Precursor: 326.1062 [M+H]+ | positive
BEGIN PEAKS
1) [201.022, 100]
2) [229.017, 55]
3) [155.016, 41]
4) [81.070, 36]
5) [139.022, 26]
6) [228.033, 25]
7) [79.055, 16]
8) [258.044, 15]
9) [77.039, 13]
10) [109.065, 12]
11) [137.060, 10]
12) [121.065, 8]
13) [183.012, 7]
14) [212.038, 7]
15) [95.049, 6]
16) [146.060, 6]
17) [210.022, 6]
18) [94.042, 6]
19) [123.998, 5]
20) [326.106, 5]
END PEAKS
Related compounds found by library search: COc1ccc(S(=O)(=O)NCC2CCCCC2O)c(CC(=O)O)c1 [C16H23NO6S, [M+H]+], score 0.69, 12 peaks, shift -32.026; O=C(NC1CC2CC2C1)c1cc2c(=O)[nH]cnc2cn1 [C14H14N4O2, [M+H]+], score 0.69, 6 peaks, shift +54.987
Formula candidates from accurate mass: C15H19NO5S (+1.6 ppm), C8H16F5N5OS (-2.0 ppm), C17H16N3O2P (+2.8 ppm), C10H20ClF4N3S (-4.1 ppm), C21H12FN3 (-8.0 ppm); 58 CHNOPSFCl formulas within 10 ppm
Identify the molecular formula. C15H19NO5S
Groups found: carboxylic acid, methoxy, sulfonamide, benzene ring
Inferred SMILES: O=C(O)Cc1cc(OC)ccc1S(=O)(=O)N1CC=C(C)CC1
Instrument: Bruker timsTOF Pro 2
CE: 20/40/60 eV combined
CCS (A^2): 167.7
